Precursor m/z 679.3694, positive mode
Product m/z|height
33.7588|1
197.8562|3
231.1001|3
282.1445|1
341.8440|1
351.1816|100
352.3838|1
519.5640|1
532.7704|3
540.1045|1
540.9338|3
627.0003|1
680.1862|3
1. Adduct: [2M+Na]+
2. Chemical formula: C18H24N4O2
3. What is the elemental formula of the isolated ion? C36H48N8NaO4+
4. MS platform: Bruker timsTOF Pro 2
5. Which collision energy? 40 eV
6. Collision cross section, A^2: 286.6
